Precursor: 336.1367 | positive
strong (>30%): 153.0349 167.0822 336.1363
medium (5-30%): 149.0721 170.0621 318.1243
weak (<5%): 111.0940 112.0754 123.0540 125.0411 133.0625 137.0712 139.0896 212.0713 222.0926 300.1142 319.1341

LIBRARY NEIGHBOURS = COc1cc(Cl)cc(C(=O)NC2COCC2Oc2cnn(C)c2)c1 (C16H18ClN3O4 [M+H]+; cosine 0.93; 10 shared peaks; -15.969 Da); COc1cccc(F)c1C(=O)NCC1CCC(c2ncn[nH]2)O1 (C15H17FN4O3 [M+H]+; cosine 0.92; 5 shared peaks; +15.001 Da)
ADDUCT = [M+H]+
NEUTRAL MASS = 335.1281
FORMULA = C16H18FN3O4
FRAGMENTS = 318.1243 C16H17FN3O3+, 170.0621 C8H9FNO2+, 153.0349 C8H6FO2+
NEUTRAL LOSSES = H2O (water) to 318.1243
GROUPS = amide, methoxy, benzene ring, pyrazole, aryl fluoride
SMILES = COc1cccc(C(=O)NC2COCC2Oc2cnn(C)c2)c1F
NAME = 2-fluoro-3-methoxy-N-[(3S,4S)-4-[(1-methyl-1H-pyrazol-4-yl)oxy]oxolan-3-yl]benzamide
INSTRUMENT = Bruker timsTOF Pro 2
COLLISION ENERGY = 20 eV
